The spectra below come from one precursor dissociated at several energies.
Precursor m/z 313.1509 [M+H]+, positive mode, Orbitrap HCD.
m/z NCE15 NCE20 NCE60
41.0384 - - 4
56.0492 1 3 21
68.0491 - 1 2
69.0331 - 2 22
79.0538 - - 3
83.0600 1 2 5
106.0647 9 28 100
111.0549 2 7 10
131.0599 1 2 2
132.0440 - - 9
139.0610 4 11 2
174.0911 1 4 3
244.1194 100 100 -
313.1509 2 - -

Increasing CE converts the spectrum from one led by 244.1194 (C12H14N5O+) to one led by 106.0647 (C7H8N+).
Question: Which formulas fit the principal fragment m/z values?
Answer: 244.1194 C12H14N5O+; 139.0610 C5H7N4O+; 106.0647 C7H8N+; 69.0331 C4H5O+; 56.0492 C3H6N+
Question: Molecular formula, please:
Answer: C14H16N8O
Question: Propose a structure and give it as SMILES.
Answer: c1cc(NC(=O)CCCn2cnnn2)ccc1Cn1cncn1
